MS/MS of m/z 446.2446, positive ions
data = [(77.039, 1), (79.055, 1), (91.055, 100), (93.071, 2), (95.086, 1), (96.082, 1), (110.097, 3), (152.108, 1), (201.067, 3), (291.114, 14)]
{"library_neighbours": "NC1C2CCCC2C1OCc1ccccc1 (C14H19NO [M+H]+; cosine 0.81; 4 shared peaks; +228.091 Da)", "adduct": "[M+H]+", "formula": "C27H31N3O3", "rdbe": "14", "groups": "amide, methoxy, benzene ring, piperidine, pyrazole", "smiles": "COc1ccc(-c2nn(Cc3ccccc3)cc2C(=O)N2CCCC3(CCOCC3)C2)cc1", "name": "2-[1-benzyl-3-(4-methoxyphenyl)-1H-pyrazole-4-carbonyl]-9-oxa-2-azaspiro[5.5]undecane", "instrument": "Bruker timsTOF Pro 2", "collision_energy": "60 eV", "ccs": "215.3"}
